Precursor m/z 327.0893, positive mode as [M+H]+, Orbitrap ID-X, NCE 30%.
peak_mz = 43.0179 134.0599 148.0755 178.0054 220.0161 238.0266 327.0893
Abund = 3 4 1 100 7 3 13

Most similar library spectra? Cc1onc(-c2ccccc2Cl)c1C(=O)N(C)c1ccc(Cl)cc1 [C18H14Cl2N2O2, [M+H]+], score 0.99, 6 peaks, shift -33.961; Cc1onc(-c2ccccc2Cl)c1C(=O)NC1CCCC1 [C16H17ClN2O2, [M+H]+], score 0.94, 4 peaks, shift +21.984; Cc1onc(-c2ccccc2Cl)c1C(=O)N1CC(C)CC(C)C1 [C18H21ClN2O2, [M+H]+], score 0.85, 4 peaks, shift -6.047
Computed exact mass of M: 326.0822
Candidate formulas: C18H15ClN2O2 (-0.6 ppm), C9H17ClFN6O2P (-0.9 ppm), C15H18O6S (-1.2 ppm), C11H20ClF4O2P (-1.6 ppm); 37 CHNOPSFCl formulas within 5 ppm
Based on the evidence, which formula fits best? C18H15ClN2O2
Rings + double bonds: 12
Present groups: amide, benzene ring, aryl chloride
Which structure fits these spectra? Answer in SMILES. Cc1onc(-c2ccccc2Cl)c1C(=O)N(C)c1ccccc1
